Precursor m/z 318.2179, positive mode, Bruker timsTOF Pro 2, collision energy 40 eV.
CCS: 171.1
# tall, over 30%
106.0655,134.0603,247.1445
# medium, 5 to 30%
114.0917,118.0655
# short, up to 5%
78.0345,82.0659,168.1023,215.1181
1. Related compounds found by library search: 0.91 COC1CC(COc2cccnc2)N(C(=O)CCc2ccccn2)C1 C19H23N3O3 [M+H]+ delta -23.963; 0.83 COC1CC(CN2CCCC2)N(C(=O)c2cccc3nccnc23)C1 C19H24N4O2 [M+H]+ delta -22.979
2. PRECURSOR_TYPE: [M+H]+
3. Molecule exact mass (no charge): 317.2103
4. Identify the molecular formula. C18H27N3O2
5. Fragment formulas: 247.1445 C14H19N2O2+, 215.1181 C13H15N2O+, 134.0603 C8H8NO+, 118.0655 C8H8N+, 114.0917 C6H12NO+, 106.0655 C7H8N+
6. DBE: 7
7. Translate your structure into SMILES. COC1CC(CN2CCCC2)N(C(=O)CCc2ccccn2)C1
8. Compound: 1-[(2S,4S)-4-methoxy-2-[(pyrrolidin-1-yl)methyl]pyrrolidin-1-yl]-3-(pyridin-2-yl)propan-1-one
